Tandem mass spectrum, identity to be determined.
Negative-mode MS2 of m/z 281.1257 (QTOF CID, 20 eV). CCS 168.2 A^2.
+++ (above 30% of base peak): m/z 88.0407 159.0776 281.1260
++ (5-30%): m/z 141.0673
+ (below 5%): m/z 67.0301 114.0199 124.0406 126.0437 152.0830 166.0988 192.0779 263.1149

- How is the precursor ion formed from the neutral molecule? [M-H]-
- State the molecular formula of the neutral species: C12H18N4O4
- Annotated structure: CC(NC(=O)CN(C)C(=O)C(C)n1cccn1)C(=O)O
